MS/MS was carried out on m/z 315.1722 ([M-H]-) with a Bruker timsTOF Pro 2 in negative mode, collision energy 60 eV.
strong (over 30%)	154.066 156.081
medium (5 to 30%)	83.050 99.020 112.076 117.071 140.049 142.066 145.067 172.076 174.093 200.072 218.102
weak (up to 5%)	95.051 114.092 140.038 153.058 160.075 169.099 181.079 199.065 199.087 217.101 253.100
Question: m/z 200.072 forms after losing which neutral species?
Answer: C6H13NO
Question: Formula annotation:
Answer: C18H24N2O3
Question: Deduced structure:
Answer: O=C(CNC(=O)c1ccc2c(c1)CCC2)NCC1CCCC1O
